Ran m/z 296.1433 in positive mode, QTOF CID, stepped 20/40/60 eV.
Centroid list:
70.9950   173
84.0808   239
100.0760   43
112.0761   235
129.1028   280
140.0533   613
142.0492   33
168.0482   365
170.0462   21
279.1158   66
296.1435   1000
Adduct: [M+H]+
Formula: C14H21N3O2S
Smiles: CC(C)c1nc(CC(=O)N2CCCC(C(N)=O)C2)cs1
Name: 1-{2-[2-(propan-2-yl)-1,3-thiazol-4-yl]acetyl}piperidine-3-carboxamide
